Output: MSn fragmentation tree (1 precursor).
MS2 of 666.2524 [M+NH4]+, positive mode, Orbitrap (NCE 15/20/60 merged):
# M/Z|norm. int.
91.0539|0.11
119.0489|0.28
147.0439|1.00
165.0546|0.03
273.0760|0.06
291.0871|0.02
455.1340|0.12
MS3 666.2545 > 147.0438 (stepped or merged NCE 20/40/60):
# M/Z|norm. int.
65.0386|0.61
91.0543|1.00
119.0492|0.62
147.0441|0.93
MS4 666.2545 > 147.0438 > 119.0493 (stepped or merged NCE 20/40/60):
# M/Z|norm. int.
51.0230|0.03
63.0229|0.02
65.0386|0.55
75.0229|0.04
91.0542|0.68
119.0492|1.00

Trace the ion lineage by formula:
C35H40NO12+ -(C26H33NO10)-> C9H7O2+ -(CO)-> C8H7O+
Formula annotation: C35H36O12
Annotated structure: CC1CC(OC2OC(COC(=O)C=Cc3ccc(O)cc3)C(OC(=O)C=Cc3ccc(O)cc3)C(O)C2O)Cc2cc(O)cc(O)c21
What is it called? feroxin B
